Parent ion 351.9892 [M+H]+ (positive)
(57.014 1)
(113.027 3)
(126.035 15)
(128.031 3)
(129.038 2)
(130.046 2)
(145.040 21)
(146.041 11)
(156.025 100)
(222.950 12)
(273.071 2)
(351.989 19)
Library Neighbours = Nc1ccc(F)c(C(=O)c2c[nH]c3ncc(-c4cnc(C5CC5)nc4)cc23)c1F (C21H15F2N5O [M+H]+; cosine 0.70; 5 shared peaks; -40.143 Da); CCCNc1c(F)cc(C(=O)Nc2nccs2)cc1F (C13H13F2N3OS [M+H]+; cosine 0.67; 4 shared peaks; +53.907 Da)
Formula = C14H8BrF2N3O
Rdbe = 11
Smiles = c1(C(=O)c2c(F)ccc(N)c2F)c[nH]c2ncc(Br)cc12
Instrument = Orbitrap ID-X
Collision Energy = NCE 45%
